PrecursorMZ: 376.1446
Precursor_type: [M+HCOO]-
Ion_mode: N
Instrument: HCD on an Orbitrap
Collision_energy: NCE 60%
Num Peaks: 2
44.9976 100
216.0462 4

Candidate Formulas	C16H21N5OS (-0.9 ppm), C8H23ClFN9S (-1.7 ppm), C11H24F2N3O4P (-2.6 ppm), C12H24ClF2N3O3 (-3.1 ppm); 20 CHNOPSFCl formulas within 5 ppm
Formula	C16H21N5OS
Rdbe	9
Smiles	CC(C)(C)NC(=O)CSc1nnc2n1CCN2c1ccccc1
